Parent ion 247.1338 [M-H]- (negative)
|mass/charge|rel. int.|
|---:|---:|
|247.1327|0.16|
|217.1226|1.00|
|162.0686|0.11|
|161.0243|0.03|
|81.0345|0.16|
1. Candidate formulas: C13H22F2S (+0.2 ppm), C15H20O3 (-0.7 ppm), C8H20N6OS (-3.4 ppm); 5 CHNOPSFCl formulas within 5 ppm
2. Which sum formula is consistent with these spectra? C15H20O3
3. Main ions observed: 217.1226 C14H17O2-; 162.0686 C10H10O2-; 81.0345 C5H5O-
4. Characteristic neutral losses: CH2O (formaldehyde) to 217.1226
5. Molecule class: Organoheterocyclic compounds > Coumarans
6. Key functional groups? phenol; alcohol; benzene ring
7. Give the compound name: (2S,3S)-3-(hydroxymethyl)-2-methyl-6-[(E)-pent-3-enyl]-2,3-dihydro-1-benzofuran-4-ol
8. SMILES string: c1c(CCC=CC)cc(O)c2c1OC(C)C2CO
9. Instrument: Orbitrap ID-X, MSn scans merged into one pseudo-MS2
10. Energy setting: NCE 20/30/40/60 merged
